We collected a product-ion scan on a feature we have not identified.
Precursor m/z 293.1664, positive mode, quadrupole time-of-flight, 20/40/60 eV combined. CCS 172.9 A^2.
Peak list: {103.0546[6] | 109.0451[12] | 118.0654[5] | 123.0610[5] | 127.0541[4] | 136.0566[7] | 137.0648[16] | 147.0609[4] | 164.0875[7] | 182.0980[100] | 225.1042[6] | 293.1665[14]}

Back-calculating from [M+H]+, 293.1664 - 1.0073 yields a neutral mass of 292.1591 Da.
Mass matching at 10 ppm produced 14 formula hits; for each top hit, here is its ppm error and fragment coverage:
C9H21FN8S -0.9 ppm, 83%
C16H21FN2O2 +1.4 ppm, 100%
C9H18F2N8O +6.7 ppm, 86%
Note: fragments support C16H21FN2O2 best. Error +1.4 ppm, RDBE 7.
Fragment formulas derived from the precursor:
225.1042 C11H14FN2O2+, loss of C5H8
182.0980 C10H13FNO+, loss of C6H9NO
164.0875 C10H11FN+, loss of C6H11NO2
137.0648 C8H8FN+, loss of C8H14NO2
136.0566 C8H7FN+, loss of C8H15NO2
109.0451 C7H6F+, loss of C9H16N2O2; fluorobenzyl
103.0546 C8H7+, loss of C8H15FN2O2
Here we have N-cyclopentyl-2-(4-fluorophenyl)morpholine-4-carboxamide, C16H21FN2O2, whose SMILES is O=C(NC1CCCC1)N1CCOC(c2ccc(F)cc2)C1.
